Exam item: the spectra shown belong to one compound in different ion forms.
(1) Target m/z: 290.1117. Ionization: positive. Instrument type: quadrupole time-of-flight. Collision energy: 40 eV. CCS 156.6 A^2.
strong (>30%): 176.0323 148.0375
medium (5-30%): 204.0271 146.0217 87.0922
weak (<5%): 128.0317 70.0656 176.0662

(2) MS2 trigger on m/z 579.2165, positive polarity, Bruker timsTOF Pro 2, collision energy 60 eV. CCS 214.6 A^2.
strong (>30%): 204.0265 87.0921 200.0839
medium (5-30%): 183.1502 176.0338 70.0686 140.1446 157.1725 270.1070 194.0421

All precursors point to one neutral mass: 289.1044 from 290.1117 as [M+H]+; 289.1046 from 579.2165 as [2M+H]+.
Identify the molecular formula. C12H14F3N3O2
Fragment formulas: from the [M+H]+ precursor, 204.0271 C8H5F3NO2+; 176.0323 C7H5F3NO+; 148.0375 C6H5F3N+; 146.0217 C6H3F3N+; 87.0922 C4H11N2+
Enter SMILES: NC1CCN(C(=O)Cn2cccc(C(F)(F)F)c2=O)C1
Known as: 1-{2-[(3S)-3-aminopyrrolidin-1-yl]-2-oxoethyl}-3-(trifluoromethyl)-1,2-dihydropyridin-2-one
